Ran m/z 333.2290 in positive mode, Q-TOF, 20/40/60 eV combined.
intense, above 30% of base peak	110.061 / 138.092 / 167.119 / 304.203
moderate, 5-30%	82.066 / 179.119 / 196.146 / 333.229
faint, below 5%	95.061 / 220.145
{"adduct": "[M+H]+", "formula": "C18H28N4O2", "groups": "secondary amine, pyrazole", "smiles": "CCc1noc(CC)c1CNCC1CCCOC1c1ccnn1C", "name": "[(3,5-diethyl-1,2-oxazol-4-yl)methyl]({[(2R,3S)-2-(1-methyl-1H-pyrazol-5-yl)oxan-3-yl]methyl})amine"}
